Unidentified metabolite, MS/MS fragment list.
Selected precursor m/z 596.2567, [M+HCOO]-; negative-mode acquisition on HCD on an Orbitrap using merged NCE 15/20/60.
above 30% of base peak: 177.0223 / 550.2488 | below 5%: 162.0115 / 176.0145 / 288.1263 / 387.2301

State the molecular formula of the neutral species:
C31H39Cl2N5
SMILES:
CN(CCCCCCNc1ccnc2cc(Cl)ccc12)CCCCCCNc1ccnc2cc(Cl)ccc12
